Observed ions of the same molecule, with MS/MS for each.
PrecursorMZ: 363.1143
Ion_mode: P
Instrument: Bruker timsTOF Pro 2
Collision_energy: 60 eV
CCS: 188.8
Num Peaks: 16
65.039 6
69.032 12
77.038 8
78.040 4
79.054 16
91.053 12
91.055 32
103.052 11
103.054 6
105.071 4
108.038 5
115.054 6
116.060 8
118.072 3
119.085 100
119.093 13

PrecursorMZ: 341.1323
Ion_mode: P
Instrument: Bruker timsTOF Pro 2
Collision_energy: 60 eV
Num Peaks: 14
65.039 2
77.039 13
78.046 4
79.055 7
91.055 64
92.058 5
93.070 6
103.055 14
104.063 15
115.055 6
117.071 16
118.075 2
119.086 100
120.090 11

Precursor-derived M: 340.1251 from 363.1143 as [M+Na]+, 340.1250 from 341.1323 as [M+H]+.
Formula	C19H20N2O2S
Fragments	from the [M+Na]+ precursor, 119.085 C9H11+; 103.054 C8H7+; 79.054 C6H7+; 77.038 C6H5+; 65.039 C5H5+
Smiles	COc1ccc(Cc2nnc(SCc3cc(C)ccc3C)o2)cc1
